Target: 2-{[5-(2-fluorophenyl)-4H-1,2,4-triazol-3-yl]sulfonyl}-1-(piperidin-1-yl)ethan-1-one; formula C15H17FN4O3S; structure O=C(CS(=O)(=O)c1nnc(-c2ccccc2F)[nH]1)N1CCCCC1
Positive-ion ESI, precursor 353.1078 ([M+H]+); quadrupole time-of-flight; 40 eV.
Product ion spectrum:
abundant (> 30 %): [268.020 [C10H7FN3O3S+], 226.009 [C8H5FN3O2S+], 164.063 [C8H7FN3+], 86.097 [C5H12N+], 162.048 [C8H5FN3+]]
less abundant (5–30 %): [123.025, 244.020, 112.076 [C6H10NO+], 84.082 [C5H10N+], 122.041, 98.097 [C6H12N+]]
